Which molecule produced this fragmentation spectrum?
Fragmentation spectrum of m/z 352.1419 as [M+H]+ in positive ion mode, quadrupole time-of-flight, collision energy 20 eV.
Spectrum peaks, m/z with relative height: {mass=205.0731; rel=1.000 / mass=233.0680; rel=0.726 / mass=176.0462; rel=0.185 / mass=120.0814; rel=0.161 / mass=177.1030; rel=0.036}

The [M+H]+ assignment implies a neutral mass of 352.1419 - 1.0073 = 351.1346 Da.
10 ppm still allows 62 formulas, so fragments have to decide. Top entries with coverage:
C16H22N3O4P -0.5 ppm, 100%
C15H18FN5O4 +1.0 ppm, 100%
C17H22ClN3O3 -1.0 ppm, 100%
C18H17N5O3 +4.2 ppm, 100%
Rather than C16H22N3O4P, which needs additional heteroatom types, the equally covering C18H17N5O3 is selected (+4.2 ppm, RDBE 13).
Proposed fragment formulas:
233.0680 C10H9N4O3+, loss of C8H9N
205.0731 C9H9N4O2+, loss of C9H9NO
177.1030 C10H13N2O+, loss of C8H5N3O2
176.0462 C8H6N3O2+, loss of C10H12N2O
120.0814 C8H10N+, loss of C10H8N4O3
Everything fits Cn1ncc2c(O)c(C(=O)NCC(=O)N3CCc4ccccc43)cnc21, a C18H17N5O3 molecule.
